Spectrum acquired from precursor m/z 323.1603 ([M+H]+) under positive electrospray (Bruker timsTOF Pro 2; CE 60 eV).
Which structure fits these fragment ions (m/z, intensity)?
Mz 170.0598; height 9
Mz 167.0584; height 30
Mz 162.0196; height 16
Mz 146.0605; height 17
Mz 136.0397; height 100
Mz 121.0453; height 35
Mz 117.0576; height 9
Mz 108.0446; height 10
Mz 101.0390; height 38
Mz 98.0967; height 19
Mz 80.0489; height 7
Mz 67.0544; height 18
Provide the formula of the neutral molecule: C16H22N2O5
Functional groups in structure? ester, alcohol, methoxy, urea, benzene ring
Structure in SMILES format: COC(=O)c1ccc(NC(=O)N(C)C2(CO)CCC2)c(OC)c1
